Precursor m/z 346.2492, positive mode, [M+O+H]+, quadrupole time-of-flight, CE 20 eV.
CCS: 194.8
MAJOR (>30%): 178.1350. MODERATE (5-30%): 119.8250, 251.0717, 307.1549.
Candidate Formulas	C20H31N3O (+0.9 ppm), C10H29F2N9O (+2.1 ppm), C17H32FN3O2 (-2.6 ppm), C19H36ClNO (-4.7 ppm), C15H31F4N3 (+4.9 ppm); 8 CHNOPSFCl formulas within 10 ppm
Formula	C20H31N3O
Rdbe	7
Name	2-[(1-cyclopentyl-1H-pyrazol-3-yl)methyl]-1-(oxan-4-yl)-2-azaspiro[3.3]heptane
Smiles	c1cn(C2CCCC2)nc1CN1CC2(CCC2)C1C1CCOCC1
